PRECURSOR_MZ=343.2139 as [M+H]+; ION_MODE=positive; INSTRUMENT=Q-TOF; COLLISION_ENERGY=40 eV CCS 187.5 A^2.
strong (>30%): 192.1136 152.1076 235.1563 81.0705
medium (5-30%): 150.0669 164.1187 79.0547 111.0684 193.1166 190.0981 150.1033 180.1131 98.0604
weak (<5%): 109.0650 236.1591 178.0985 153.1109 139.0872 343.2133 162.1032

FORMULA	C19H26N4O2
SMILES	O=C(C1CC1C1CC1)N1CCOC(c2ccnc(N3CCCC3)n2)C1
